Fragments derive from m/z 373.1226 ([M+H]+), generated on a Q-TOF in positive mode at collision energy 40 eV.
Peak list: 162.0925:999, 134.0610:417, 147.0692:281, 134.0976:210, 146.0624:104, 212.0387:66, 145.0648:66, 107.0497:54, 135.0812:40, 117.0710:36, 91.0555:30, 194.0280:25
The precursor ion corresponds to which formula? C19H21N2O4S+. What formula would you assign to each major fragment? 162.0925 C10H12NO+, 147.0692 C9H9NO+, 134.0610 C8H8NO+. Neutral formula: C19H20N2O4S. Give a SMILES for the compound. Cc1ccc2c(c1)OC(C)CN2S(=O)(=O)c1ccc2c(c1)C(=O)NCC2.
